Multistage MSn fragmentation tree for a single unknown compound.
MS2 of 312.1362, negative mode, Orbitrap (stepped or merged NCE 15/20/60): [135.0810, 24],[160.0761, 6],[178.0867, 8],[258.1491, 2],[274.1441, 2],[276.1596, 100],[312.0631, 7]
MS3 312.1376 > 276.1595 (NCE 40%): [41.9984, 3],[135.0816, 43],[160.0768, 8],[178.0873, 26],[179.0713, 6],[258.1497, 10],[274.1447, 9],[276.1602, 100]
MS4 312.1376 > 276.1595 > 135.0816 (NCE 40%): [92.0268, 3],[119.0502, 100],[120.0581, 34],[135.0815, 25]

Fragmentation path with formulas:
C16H23ClNO3- -(ClH)-> C16H22NO3- -(C7H11NO2)-> C9H11O-
1. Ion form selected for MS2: [M+Cl]-
2. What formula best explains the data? C16H23NO3
3. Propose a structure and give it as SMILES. CC(C)c1ccc(C(=O)NC2CCCCC2O)c(O)c1
